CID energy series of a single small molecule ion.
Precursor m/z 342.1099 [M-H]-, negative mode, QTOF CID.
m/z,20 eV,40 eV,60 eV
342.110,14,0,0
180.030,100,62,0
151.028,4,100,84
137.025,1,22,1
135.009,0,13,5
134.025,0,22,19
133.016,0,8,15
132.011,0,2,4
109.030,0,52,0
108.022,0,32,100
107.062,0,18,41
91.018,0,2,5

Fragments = 180.030 C8H6NO4-, 151.028 C7H5NO3-, 137.025 C7H5O3-, 135.009 C7H3O3-, 134.025 C7H4NO2-, 109.030 C6H5O2-, 107.062 C6H7N2-
Formula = C17H17N3O5
Smiles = Cc1cccc(NC(=O)CCNC(=O)c2cc3c(cc2O)OCO3)n1
Name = 3-[(6-hydroxy-1,3-dioxaindan-5-yl)formamido]-N-(6-methylpyridin-2-yl)propanamide
